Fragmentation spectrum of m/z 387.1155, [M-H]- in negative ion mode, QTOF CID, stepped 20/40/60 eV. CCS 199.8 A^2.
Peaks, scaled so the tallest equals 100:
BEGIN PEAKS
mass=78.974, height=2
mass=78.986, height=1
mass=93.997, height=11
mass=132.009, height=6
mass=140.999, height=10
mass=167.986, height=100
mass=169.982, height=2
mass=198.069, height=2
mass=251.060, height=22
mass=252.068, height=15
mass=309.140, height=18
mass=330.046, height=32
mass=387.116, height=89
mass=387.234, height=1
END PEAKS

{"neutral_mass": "388.1224", "candidate_formulas": "C17H25ClN2O4S (+1.1 ppm), C19H16N8S (+2.4 ppm), C12H19F3N4O7 (+5.6 ppm), C18H20N4O4S (+5.8 ppm), C11H22F6N4S2 (+9.7 ppm); 150 CHNOPSFCl formulas within 10 ppm", "formula": "C17H25ClN2O4S", "precursor_ion": "C17H24ClN2O4S-", "fragments": "330.046 C13H15ClN2O4S-, 251.060 C12H12ClN2O2-, 167.986 C7H3ClNO2-", "smiles": "N1(S(C)(=O)=O)CCC(C(=O)Nc2ccc(OCC(C)C)c(Cl)c2)CC1"}
